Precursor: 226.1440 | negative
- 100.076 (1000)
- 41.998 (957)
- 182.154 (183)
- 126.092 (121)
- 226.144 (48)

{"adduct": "[M-H]-", "neutral_mass": "227.1521", "candidate_formulas": "C12H21NO3 (-3.8 ppm)", "formula": "C12H21NO3", "fragments": "182.154 C11H20NO-, 126.092 C7H12NO-, 100.076 C5H10NO-, 41.998 CNO-", "neutral_losses": "CO2 (carbon dioxide) to 182.154", "groups": "carboxylic acid, amide", "smiles": "CC(C)(C)C(=O)NC1CCC(C(=O)O)CC1", "instrument": "Orbitrap ID-X", "collision_energy": "NCE 60"}
